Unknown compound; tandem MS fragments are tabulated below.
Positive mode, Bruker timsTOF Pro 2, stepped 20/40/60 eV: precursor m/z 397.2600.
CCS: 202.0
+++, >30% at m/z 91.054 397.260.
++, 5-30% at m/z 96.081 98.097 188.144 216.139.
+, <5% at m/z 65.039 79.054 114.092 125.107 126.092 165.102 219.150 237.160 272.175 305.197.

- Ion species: [M+H]+
- Which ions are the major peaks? 216.139 C14H18NO+, 188.144 C13H18N+, 91.054 C7H7+
- If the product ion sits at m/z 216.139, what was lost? C9H15N3O
- Top-ranked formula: C23H32N4O2
- Unsaturation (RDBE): 10
- List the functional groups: amide; alcohol; tertiary amine; benzene ring; piperidine; pyrazole
- SMILES: CC1(C(=O)NC2CC(Cn3cccn3)CC2O)CCN(Cc2ccccc2)CC1
